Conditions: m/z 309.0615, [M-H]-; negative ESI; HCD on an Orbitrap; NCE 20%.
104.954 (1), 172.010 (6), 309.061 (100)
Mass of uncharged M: 310.0688
Which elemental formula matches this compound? C16H11FN4S
double_bond_equivalents: 13
Assigned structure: Fc1ccc(CSc2nnc3c(n2)[nH]c2ccccc23)cc1
